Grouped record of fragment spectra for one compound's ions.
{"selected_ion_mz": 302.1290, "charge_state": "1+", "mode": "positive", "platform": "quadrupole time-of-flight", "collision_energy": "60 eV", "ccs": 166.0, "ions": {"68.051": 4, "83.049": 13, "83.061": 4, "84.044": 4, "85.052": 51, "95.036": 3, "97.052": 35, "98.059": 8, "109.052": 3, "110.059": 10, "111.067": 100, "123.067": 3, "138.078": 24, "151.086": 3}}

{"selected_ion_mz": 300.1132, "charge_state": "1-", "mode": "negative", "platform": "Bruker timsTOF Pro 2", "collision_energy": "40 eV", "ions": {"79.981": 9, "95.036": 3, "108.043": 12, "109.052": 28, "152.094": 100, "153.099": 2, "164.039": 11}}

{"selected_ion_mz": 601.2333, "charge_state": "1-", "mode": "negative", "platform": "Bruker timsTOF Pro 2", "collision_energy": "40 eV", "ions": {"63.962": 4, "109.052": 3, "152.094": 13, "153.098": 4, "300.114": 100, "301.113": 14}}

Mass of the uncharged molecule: 301.1217 from 302.1290 as [M+H]+, 301.1205 from 300.1132 as [M-H]-, 301.1203 from 601.2333 as [2M-H]-.
Formula: C11H19N5O3S
Fragments: from the [M+H]+ precursor, 138.078 C5H8N5+, 111.067 C4H7N4+, 97.052 C3H5N4+, 85.052 C2H5N4+, 83.049 C5H7O+
Smiles: O=S(=O)(CC1CCOC1)N1CCN(c2nc[nH]n2)CC1
